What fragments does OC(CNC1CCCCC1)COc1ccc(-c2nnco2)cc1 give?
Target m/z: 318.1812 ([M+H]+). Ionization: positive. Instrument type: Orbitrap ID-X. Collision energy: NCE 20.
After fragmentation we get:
318.1809 / 1000; 236.1027 / 302; 179.0577 / 30; 163.0500 / 56; 74.0598 / 26
